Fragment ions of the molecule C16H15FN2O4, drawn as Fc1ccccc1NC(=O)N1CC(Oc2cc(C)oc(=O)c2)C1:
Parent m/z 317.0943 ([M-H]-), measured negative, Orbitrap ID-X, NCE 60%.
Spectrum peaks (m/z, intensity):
<peaks>
(81.0340,100) C5H5O-
(125.0238,25) C6H5O3-
(44.9977,8)
(41.0028,3) C2HO-
</peaks>
